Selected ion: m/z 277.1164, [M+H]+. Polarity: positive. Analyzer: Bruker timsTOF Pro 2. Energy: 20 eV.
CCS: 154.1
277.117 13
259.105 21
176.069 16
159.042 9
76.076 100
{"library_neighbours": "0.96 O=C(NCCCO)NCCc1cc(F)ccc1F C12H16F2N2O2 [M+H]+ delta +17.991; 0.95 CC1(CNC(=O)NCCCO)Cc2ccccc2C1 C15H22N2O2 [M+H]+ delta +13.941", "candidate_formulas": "C13H19F2O2P (+0.2 ppm), C15H17FN2S (-1.9 ppm), C12H15F3N2O2 (+2.0 ppm); 20 CHNOPSFCl formulas within 10 ppm", "formula": "C12H15F3N2O2", "smiles": "O=C(NCCCO)NCCc1cc(F)c(F)c(F)c1"}
